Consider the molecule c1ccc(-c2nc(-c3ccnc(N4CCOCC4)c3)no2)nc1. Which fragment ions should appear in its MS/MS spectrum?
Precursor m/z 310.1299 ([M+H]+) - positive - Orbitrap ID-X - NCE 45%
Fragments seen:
96.0443 0.31
124.0392 0.10
146.0712 0.12
162.0661 1.00
188.0818 0.03
190.0974 0.03
206.0924 0.22
266.1036 0.86
308.1145 0.02
310.1299 0.50
